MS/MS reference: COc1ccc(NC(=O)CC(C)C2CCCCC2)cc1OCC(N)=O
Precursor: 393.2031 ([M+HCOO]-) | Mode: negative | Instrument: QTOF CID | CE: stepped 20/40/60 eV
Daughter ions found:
{"peak_list": [[122.024, 82], [149.012, 187], [207.040, 45, "C9H7N2O4-"], [246.149, 21, "C15H20NO2-"], [274.145, 518, "C16H20NO3-"], [274.166, 133], [289.195, 44, "C17H25N2O2-"], [290.178, 136, "C17H24NO3-"], [332.174, 66, "C18H24N2O4-"], [347.198, 999, "C19H27N2O4-"]]}
